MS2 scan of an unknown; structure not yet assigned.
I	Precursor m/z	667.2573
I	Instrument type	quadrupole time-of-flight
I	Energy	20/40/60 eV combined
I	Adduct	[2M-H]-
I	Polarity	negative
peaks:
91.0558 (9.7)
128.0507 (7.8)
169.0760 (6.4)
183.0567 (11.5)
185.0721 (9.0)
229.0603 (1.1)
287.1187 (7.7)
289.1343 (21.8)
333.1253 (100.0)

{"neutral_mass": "334.1317", "precursor_ion": "C40H35N4O6-", "fragments": "333.1253 C20H17N2O3-; 289.1343 C19H17N2O-; 185.0721 C11H9N2O-; 183.0567 C11H7N2O-; 91.0558 C7H7-", "formula": "C20H18N2O3", "rdbe": "13", "groups": "carboxylic acid; amide; benzene ring; pyridine", "smiles": "c1(C(=O)N(CCc2ccccc2)CC(=O)O)cccc2cnccc12"}
